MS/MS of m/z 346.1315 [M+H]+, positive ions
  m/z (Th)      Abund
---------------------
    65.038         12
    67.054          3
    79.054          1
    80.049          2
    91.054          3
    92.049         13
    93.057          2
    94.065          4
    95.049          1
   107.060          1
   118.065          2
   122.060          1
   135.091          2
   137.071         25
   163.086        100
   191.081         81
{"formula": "C18H20ClN3O2", "diagnostic_ions": "91.054 = benzyl/tropylium", "smiles": "CC(C(=O)NCCc1ccc(Cl)cc1)n1nc2c(cc1=O)CCC2", "instrument": "Orbitrap ID-X, MSn scans merged into one pseudo-MS2", "collision_energy": "stepped or merged NCE 15/20/40/60"}
